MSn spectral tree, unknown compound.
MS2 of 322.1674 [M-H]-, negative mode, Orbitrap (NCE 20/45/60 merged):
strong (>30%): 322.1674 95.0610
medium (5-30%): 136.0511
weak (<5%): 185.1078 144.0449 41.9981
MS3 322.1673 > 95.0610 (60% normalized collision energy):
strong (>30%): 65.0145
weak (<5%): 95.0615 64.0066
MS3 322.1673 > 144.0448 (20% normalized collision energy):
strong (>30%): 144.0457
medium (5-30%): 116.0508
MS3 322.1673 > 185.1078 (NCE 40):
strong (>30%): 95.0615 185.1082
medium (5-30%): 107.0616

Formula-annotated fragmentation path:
C18H20N5O- -(C13H13N3O)-> C5H7N2-
C18H20N5O- -(C6H7N3O)-> C12H13N2-
FORMULA: C18H21N5O
SMILES: Cc1cc(C)n(Cc2cccc(C(=O)Nc3c(C)n[nH]c3C)c2)n1
